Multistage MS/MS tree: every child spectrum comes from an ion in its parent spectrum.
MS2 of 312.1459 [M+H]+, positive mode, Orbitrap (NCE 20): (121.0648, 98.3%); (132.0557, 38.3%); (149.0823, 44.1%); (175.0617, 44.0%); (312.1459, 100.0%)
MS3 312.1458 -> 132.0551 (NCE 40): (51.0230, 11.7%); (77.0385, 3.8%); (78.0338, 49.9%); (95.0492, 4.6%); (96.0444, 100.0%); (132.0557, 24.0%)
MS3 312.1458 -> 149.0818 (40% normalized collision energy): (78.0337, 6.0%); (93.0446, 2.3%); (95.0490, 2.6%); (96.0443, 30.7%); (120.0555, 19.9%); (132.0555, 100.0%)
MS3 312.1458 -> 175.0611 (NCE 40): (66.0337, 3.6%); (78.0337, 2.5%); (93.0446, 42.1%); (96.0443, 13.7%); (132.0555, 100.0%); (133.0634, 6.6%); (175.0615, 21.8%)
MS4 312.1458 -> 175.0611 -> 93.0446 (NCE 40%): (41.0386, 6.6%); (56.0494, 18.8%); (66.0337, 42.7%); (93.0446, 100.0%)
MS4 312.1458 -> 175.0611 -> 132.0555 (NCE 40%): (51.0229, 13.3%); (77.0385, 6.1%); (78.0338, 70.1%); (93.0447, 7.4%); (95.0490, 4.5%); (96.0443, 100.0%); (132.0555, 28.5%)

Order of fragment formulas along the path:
C16H18N5O2+ -(C9H12N2O2)-> C7H6N3+
C16H18N5O2+ -(C9H9NO2)-> C7H9N4+
C16H18N5O2+ -(C8H11NO)-> C8H7N4O+ -(CHNO)-> C7H6N3+
Q: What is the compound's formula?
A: C16H17N5O2
Q: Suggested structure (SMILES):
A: COc1ccc(CNC(=O)NCc2nnc3ccccn23)cc1
